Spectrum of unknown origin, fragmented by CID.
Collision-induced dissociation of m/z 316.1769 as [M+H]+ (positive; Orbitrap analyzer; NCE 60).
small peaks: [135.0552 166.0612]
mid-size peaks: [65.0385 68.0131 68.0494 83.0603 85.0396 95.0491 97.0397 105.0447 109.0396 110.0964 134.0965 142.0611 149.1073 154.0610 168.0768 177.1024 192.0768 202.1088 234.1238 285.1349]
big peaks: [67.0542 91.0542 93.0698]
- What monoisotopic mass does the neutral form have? 315.1695
- Give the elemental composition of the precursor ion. C16H22N5O2+
- Fragmentation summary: 93.0698 C7H9+; 91.0542 C7H7+; 67.0542 C5H7+
- m/z 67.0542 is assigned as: C5H7+
- Loss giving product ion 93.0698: C9H13N5O2
- State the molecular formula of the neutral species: C16H21N5O2
- Unsaturation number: 9
- Annotated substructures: piperidine, pyrrolidine, pyrazole, pyrimidine
- SMILES: Cc1cnn(C2CC3CCC(C2)N3c2cc(=O)n(C)c(=O)[nH]2)c1
